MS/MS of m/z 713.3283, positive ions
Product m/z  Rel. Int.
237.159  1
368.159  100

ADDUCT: [2M+Na]+
NEUTRAL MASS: 345.1689
FORMULA: C18H23N3O4
FRAGMENTS: 368.159 C18H23N3NaO4+
SMILES: COc1cccc2ncn(CC(=O)N3CC(C)OC(C)(C)C3)c(=O)c12
INSTRUMENT: Bruker timsTOF Pro 2
COLLISION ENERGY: 60 eV
CCS: 253.1
